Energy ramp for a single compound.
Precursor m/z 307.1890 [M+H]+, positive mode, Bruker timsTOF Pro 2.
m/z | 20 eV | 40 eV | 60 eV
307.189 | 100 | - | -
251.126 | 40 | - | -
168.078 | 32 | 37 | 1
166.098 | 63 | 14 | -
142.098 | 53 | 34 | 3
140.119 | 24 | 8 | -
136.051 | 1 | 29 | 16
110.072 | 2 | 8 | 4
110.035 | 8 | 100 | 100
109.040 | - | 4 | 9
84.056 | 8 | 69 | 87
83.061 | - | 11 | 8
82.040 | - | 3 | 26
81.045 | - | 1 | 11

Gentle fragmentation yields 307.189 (C14H23N6O2+) as the main ion, while stronger fragmentation makes 110.035 (C4H4N3O+) the main ion.
Top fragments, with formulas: 251.126 C10H15N6O2+, 168.078 C7H10N3O2+, 166.098 C8H12N3O+, 142.098 C6H12N3O+, 140.119 C7H14N3+, 136.051 C6H6N3O+, 110.035 C4H4N3O+, 84.056 C3H6N3+
Identify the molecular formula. C14H22N6O2
In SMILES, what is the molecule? c1cc(NC(=O)Nc2cnn(CCOC)c2)n(CC(C)C)n1
